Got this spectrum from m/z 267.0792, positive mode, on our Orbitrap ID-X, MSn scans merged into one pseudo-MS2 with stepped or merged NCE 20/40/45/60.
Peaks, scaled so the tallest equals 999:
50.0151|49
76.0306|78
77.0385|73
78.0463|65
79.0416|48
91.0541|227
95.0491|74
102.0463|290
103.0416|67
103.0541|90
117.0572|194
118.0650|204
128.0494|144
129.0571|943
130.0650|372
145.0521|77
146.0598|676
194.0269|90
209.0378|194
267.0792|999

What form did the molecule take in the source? [M+H]+
What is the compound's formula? C12H14N2O3S
Which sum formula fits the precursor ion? C12H15N2O3S+
Any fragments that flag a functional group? 77.0385 = phenyl
What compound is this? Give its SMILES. COCCNS(=O)(=O)c1cccc2cnccc12
